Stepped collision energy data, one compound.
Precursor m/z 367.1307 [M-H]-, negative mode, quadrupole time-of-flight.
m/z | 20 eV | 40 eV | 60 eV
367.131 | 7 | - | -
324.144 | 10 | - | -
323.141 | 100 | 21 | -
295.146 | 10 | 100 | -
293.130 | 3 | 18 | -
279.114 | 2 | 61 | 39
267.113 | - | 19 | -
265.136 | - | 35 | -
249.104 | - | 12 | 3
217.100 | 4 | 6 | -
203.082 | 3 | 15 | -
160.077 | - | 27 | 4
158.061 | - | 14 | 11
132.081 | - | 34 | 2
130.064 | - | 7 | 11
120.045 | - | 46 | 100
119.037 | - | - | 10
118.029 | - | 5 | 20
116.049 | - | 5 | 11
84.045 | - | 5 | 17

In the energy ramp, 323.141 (C19H19N2O3-) starts as the base peak and 120.045 (C7H6NO-) ends as it.
- What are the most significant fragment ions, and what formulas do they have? 323.141 C19H19N2O3-, 295.146 C18H19N2O2-, 293.130 C18H17N2O2-, 279.114 C17H15N2O2-, 267.113 C16H15N2O2-, 265.136 C17H17N2O-, 249.104 C16H13N2O-, 203.082 C11H11N2O2-
- Which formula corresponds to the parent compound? C20H20N2O5
- Write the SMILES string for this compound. c1(OC)ccc(CNC(=O)c2cccc(N3CCCC3=O)c2)cc1C(=O)O
